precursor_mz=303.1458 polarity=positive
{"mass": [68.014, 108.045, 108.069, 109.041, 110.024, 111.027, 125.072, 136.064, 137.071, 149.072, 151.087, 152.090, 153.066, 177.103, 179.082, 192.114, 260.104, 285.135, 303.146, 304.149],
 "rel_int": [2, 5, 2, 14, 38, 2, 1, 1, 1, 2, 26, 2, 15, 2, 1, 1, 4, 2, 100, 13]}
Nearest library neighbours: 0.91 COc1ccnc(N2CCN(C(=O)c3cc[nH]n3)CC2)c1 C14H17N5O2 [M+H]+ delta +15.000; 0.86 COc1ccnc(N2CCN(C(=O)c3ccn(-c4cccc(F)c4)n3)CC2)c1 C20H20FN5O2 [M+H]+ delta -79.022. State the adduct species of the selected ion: [M+H]+. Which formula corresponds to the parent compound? C15H18N4O3. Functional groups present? amide, methoxy, pyridine, piperazine. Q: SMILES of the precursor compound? COc1ccnc(N2CCN(C(=O)c3ncoc3C)CC2)c1. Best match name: 1-(4-methoxypyridin-2-yl)-4-(5-methyl-1,3-oxazole-4-carbonyl)piperazine. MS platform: Bruker timsTOF Pro 2. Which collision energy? stepped 20/40/60 eV. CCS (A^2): 167.7.
